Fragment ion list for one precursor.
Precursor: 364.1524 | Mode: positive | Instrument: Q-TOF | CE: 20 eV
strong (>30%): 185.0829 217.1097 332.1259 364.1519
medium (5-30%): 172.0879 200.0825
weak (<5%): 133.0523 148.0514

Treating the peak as [M+H]+ leaves a neutral of 364.1524 - 1.0073 = 363.1451 Da.
The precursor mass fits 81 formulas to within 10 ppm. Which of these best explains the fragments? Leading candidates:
C15H18FN7O3 -1.1 ppm, 100%
C20H20F3NO2 +1.4 ppm, 100%
C18H17N7O2 +2.1 ppm, 100%
C16H22N5O3P -2.5 ppm, 100%
Parsimony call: C18H17N7O2 (+2.1 ppm, RDBE 14) beats C15H18FN7O3, which covers the fragments equally but needs more heteroatom kinds.
Main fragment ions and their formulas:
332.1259 C17H14N7O+, loss of methanol (CH4O)
217.1097 C11H13N4O+, loss of C7H5N3O
200.0825 C11H10N3O+, loss of C7H8N4O
185.0829 C10H9N4+, loss of C8H9N3O2
172.0879 C10H10N3+, loss of C8H8N4O2
148.0514 C7H6N3O+, loss of C11H12N4O
133.0523 C6H5N4+, loss of C12H13N3O2
Bond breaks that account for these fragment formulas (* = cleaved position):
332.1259 *C1(c2nc(-c3ccccn3)no2)CCN(c2nccnc2C#N)CC1
217.1097 *C1(OC)CCN(c2nccnc2C#N)CC1
185.0829 *C1(*)CCN(c2nccnc2C#N)CC1
148.0514 *c1nc(-c2ccccn2)no1
Formula C18H17N7O2 - structure COC1(c2nc(-c3ccccn3)no2)CCN(c2nccnc2C#N)CC1.
